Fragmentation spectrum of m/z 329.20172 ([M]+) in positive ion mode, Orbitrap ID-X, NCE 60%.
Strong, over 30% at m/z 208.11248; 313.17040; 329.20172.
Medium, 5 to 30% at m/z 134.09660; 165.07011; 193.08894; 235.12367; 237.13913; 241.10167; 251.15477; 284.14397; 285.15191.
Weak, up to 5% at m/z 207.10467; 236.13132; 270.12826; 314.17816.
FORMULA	C23H25N2+
CLASS	Diphenylmethanes
SMILES	CN(C)c1ccc(C(=C2C=CC(=[N+](C)C)C=C2)c2ccccc2)cc1
NAME	Malachite green cation
